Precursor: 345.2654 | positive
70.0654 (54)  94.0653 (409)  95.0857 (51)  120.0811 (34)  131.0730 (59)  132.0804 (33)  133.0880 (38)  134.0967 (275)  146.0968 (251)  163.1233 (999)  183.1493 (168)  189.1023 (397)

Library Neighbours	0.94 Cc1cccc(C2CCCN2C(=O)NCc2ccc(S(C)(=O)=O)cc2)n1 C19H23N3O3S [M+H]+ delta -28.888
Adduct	[M+H]+
Formula	C20H32N4O
Precursor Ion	C20H33N4O+
Name	N-{4-[(dimethylamino)methyl]cyclohexyl}-2-(6-methylpyridin-2-yl)pyrrolidine-1-carboxamide
Smiles	Cc1cccc(C2CCCN2C(=O)NC2CCC(CN(C)C)CC2)n1
Instrument	Bruker timsTOF Pro 2
Collision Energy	40 eV
Ccs	195.9
